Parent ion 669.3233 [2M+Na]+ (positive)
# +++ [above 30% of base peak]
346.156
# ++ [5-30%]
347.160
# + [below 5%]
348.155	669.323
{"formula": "C16H25N3O2S", "precursor_ion": "C32H50N6NaO4S2+", "instrument": "Bruker timsTOF Pro 2", "collision_energy": "20 eV", "ccs": "251.6"}
